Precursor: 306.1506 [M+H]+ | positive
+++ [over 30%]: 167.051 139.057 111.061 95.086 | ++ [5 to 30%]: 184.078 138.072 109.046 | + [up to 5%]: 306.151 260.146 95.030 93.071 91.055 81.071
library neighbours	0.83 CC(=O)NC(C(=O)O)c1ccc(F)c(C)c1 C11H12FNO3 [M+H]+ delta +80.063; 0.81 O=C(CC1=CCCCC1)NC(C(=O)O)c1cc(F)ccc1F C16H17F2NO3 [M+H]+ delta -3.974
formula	C17H20FNO3
precursor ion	C17H21FNO3+
fragments	184.078 C9H11FNO2+; 167.051 C9H8FO2+; 139.057 C8H8FO+; 111.061 C7H8F+; 95.086 C7H11+
diagnostic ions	109.046 = fluorobenzyl
rdbe	8
smiles	Cc1cc(C(NC(=O)CC2=CCCCC2)C(=O)O)ccc1F
instrument	Bruker timsTOF Pro 2
collision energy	stepped 20/40/60 eV
ccs	248.8
